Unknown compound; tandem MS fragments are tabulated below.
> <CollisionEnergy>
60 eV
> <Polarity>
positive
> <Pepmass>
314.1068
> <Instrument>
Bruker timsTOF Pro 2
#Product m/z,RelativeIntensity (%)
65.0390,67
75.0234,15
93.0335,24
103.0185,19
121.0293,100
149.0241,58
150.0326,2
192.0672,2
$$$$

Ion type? [M+H]+
What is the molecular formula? C14H19NO5S
SMILES: c1cc(C(=O)N(CCS(C)(=O)=O)C(C)C)ccc1C(=O)O
What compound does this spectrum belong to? 4-[(2-methanesulfonylethyl)(propan-2-yl)carbamoyl]benzoic acid
